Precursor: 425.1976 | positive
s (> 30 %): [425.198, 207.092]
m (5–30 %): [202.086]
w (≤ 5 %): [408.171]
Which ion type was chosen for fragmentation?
[M+H]+
What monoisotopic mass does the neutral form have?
424.1899
Which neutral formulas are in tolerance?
C15H29FN6O5S (-0.2 ppm), C26H24N4O2 (+0.9 ppm), C16H30FN4O6P (+3.8 ppm), C19H21FN10O (+4.6 ppm), C23H30F2O3S (+4.6 ppm); 72 CHNOPSFCl formulas within 5 ppm
Provide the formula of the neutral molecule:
C26H24N4O2
Ion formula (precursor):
C26H25N4O2+
SMILES:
COCCn1c(C(=O)NC(c2ccccc2)c2nc3ccccc3[nH]2)cc2ccccc21
Which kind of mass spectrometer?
Orbitrap ID-X
Collision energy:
20% (normalized)
